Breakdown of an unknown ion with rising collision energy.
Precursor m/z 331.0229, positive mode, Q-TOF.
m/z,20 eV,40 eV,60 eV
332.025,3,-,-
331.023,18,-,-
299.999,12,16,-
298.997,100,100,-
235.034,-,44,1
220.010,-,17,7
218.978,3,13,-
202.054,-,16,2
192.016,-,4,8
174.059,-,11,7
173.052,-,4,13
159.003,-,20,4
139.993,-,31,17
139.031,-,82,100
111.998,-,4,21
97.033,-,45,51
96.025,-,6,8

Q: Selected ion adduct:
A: [M+H]+
Q: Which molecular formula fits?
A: C12H11FN2O4S2
Q: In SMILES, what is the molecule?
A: COC(=O)c1scc(C)c1S(=O)(=O)Nc1ccncc1F
